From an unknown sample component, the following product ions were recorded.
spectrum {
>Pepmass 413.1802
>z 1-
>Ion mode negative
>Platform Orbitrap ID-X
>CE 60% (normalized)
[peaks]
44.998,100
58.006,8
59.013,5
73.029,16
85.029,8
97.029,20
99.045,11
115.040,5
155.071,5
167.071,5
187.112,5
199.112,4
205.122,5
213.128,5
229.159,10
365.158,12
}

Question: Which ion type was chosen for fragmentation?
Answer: [M+HCOO]-
Question: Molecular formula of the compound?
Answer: C19H28O7
Question: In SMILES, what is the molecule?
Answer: C=C1CC(O)C(O)C2(C)C1C(O)C1OC(=O)C3C(C)C(O)C(O)C2C13C
Question: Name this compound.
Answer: Longilactone, delta-4(18)-Isomer, 2alpha-alcoho
